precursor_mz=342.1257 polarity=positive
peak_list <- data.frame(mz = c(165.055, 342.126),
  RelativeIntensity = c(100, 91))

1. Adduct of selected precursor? [M+H]+
2. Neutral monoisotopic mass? 341.1176
3. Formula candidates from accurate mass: C18H16FN3O3 (+2.5 ppm), C10H17F6N3O3 (+3.0 ppm), C18H16F5N (-5.5 ppm), C23H16FNO (-9.3 ppm); 64 CHNOPSFCl formulas within 10 ppm
4. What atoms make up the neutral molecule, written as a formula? C18H16FN3O3
5. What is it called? N-[1-(2-fluorophenyl)-1H-pyrazol-4-yl]-2,4-dimethoxybenzamide
6. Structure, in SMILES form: COc1ccc(C(=O)Nc2cnn(-c3ccccc3F)c2)c(OC)c1
7. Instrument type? Bruker timsTOF Pro 2
8. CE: 20 eV
9. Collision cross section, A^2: 183.4
